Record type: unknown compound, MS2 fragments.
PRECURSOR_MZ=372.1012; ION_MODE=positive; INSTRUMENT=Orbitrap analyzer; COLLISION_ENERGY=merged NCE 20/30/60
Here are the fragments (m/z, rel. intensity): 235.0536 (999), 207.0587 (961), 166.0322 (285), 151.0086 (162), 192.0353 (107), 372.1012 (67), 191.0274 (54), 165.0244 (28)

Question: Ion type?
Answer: [M+H]+
Question: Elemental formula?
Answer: C18H17N3O4S
Question: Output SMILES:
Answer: COc1cccc2sc(N(C)CC(=O)Nc3ccc4c(c3)OCO4)nc12
